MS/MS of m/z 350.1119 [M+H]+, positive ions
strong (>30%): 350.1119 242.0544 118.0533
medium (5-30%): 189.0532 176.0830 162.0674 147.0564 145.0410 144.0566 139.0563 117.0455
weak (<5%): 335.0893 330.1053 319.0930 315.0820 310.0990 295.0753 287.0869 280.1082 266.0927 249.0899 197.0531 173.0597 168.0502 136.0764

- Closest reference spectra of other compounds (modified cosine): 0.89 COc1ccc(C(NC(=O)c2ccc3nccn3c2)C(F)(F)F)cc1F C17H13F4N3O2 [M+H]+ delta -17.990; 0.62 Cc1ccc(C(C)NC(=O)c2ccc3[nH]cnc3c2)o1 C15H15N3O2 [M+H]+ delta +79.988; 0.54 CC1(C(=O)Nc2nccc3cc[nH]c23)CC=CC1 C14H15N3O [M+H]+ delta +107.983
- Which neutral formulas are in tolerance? C18H18F2NO2P (+0.9 ppm), C17H14F3N3O2 (+2.3 ppm), C19H15N3O4 (-4.7 ppm), C10H19F3N3O5P (+9.1 ppm); 87 CHNOPSFCl formulas within 10 ppm
- Provide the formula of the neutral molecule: C17H14F3N3O2
- Key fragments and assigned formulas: 335.0893 C16H12F3N3O2+, 315.0820 C16H11F2N3O2+, 242.0544 C10H7F3N3O+, 189.0532 C9H8F3O+
- Identify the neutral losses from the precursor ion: CH3 (a methyl radical) to 335.0893
- SMILES: COc1ccc(C(NC(=O)c2ccc3nccn3c2)C(F)(F)F)cc1
- Library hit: N-[2,2,2-trifluoro-1-(4-methoxyphenyl)ethyl]imidazo[1,2-a]pyridine-6-carboxamide
- Which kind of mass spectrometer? Bruker timsTOF Pro 2
- Which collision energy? 40 eV
- CCS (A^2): 187.4
